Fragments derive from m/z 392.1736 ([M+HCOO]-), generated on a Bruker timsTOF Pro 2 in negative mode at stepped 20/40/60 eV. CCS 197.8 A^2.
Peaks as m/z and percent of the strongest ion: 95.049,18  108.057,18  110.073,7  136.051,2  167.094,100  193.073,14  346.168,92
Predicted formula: C17H22FN5O2. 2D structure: CNC(=O)Cn1nc(NC(=O)NC(C)c2ccc(F)cc2C)cc1C. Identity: 2-[3-({[(1S)-1-(4-fluoro-2-methylphenyl)ethyl]carbamoyl}amino)-5-methyl-1H-pyrazol-1-yl]-N-methylacetamide.
